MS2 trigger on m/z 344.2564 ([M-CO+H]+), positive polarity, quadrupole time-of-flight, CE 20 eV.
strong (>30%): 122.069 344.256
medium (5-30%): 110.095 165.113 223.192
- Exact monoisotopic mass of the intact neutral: 371.2434
- Formula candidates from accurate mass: C19H29N7O (+1.8 ppm), C23H33NO3 (-5.4 ppm), C21H38ClNS (+7.2 ppm); 26 CHNOPSFCl formulas within 10 ppm
- What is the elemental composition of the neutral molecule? C19H29N7O
- Annotated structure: CN(C)CC1CC(O)CN1c1cc(NC2CC(Cn3ccnc3)C2)ncn1
